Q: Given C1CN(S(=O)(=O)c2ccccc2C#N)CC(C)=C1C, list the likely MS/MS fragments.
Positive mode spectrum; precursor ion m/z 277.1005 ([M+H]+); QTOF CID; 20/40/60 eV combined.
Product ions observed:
+++ over 30%: [102.034 195.023 165.996]
++ 5 to 30%: [130.040 95.086 75.023 96.083]
+ up to 5%: [76.020 277.101 120.045 74.016 183.023 184.007]
CCS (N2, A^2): 157.4
